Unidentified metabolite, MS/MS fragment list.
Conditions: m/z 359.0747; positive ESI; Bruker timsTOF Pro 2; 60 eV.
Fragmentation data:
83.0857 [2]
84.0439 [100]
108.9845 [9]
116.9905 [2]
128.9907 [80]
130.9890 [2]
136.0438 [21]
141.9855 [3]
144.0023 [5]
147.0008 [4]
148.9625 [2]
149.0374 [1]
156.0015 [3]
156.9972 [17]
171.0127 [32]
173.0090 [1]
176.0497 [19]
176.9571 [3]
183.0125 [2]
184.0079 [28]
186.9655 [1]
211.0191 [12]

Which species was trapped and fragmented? [M+H]+. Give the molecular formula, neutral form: C14H16ClFN4O2S. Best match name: 3-chloro-N-(1-cyclohexyl-1H-1,2,4-triazol-3-yl)-5-fluorobenzene-1-sulfonamide. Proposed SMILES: O=S(=O)(Nc1ncn(C2CCCCC2)n1)c1cc(F)cc(Cl)c1.
